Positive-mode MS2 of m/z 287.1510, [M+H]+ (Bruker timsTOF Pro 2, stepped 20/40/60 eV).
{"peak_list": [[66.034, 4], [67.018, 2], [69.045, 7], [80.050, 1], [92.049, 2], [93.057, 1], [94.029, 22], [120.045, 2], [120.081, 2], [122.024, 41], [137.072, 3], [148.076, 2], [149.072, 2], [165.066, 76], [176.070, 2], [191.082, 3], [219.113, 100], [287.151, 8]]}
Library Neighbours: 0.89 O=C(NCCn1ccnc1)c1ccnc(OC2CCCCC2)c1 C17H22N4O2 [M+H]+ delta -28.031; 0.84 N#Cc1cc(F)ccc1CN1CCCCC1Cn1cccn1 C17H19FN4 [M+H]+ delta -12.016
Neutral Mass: 286.1430
Candidate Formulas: C15H18N4O2 (+2.6 ppm), C7H23ClN8S (-6.2 ppm), C12H24F2O3S (+8.0 ppm); 22 CHNOPSFCl formulas within 10 ppm
Formula: C15H18N4O2
Fragments: 219.113 C12H15N2O2+, 165.066 C8H9N2O2+, 122.024 C6H4NO2+
Smiles: O=C(NCCn1ccnc1)c1ccnc(OC2CCC2)c1
